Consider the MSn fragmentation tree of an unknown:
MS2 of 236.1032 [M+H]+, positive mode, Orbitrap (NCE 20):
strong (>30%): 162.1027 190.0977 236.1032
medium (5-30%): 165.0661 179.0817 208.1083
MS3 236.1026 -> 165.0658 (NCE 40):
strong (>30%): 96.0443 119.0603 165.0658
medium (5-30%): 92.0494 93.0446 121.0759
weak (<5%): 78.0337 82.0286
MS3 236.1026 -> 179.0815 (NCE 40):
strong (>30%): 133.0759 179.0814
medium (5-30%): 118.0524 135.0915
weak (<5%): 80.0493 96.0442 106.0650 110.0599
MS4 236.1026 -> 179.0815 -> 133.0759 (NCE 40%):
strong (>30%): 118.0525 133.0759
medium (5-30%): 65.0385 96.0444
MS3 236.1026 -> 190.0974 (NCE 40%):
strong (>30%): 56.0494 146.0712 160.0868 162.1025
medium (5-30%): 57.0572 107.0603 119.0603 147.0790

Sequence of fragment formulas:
C11H14N3O3+ -(C3H5NO)-> C8H9N2O2+
C11H14N3O3+ -(C2H3NO)-> C9H11N2O2+ -(CH2O2)-> C8H9N2+
C11H14N3O3+ -(CH2O2)-> C10H12N3O+
Give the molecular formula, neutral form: C11H13N3O3. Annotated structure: C1CN(C)C(=O)CN1c1cccc(C(=O)O)n1.
